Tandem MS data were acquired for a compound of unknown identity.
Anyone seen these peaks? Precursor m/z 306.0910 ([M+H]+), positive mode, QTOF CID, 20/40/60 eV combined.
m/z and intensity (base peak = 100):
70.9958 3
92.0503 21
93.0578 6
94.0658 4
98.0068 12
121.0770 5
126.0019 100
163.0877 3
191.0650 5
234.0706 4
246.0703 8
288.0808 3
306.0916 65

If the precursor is [M+H]+, then M = 306.0910 - 1.0073 = 305.0837 Da.
Of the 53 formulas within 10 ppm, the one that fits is C14H15N3O3S (+1.0 ppm, RDBE 9).
Main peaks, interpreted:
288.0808 C14H14N3O2S+, loss of water (H2O)
246.0703 C12H12N3OS+, loss of acetic acid (C2H4O2)
234.0706 C11H12N3OS+, loss of C3H4O2
126.0019 C5H4NOS+, loss of C9H12N2O2
121.0770 C7H9N2+, loss of C7H7NO3S
98.0068 C4H4NS+, loss of C10H12N2O3
94.0658 C6H8N+, loss of C8H8N2O3S
93.0578 C6H7N+, loss of C8H9N2O3S
92.0503 C6H6N+, loss of C8H10N2O3S
Substructure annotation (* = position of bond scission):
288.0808 *C(=O)CCN(Cc1cccnc1)C(=O)c1scnc1C
246.0703 *CN(Cc1cccnc1)C(=O)c1scnc1C
234.0706 *N(Cc1cccnc1)C(=O)c1scnc1C
126.0019 *C(=O)c1scnc1C
The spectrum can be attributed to 3-[1-(4-methyl-1,3-thiazol-5-yl)-N-[(pyridin-3-yl)methyl]formamido]propanoic acid, C14H15N3O3S, O=C(c1scnc1C)N(CCC(=O)O)Cc1cccnc1.
